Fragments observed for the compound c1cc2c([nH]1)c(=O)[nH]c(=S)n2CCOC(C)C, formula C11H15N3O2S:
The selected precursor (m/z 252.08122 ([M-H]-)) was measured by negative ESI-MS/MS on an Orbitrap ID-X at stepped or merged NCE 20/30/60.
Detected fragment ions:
**big peaks** 57.97533, 192.02347, 252.08047
**mid-size peaks** 91.02976, 166.00799
**small peaks** 123.00212, 132.02012
